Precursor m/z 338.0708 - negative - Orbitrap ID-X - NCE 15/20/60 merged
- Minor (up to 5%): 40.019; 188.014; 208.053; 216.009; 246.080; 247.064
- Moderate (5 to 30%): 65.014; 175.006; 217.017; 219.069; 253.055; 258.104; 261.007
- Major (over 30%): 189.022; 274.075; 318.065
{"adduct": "[M-H]-", "formula": "C15H15ClFN3O3", "fragments": "318.065 C15H13ClN3O3-, 274.075 C14H13ClN3O-, 261.007 C12H6ClN2O3-, 258.104 C14H13FN3O-, 65.014 C3HN2-", "neutral_losses": "FH (hydrogen fluoride) to 318.065", "rdbe": "9", "smiles": "CCCN(Cc1c(F)cccc1Cl)C(=O)c1cc(C(=O)O)[nH]n1"}
